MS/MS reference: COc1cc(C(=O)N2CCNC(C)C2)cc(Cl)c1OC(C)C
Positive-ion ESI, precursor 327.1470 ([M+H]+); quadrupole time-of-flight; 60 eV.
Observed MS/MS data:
> 30 %:
141.9827	129.0112	185.0015	157.0060	113.9874	85.9923	99.0004	94.0419
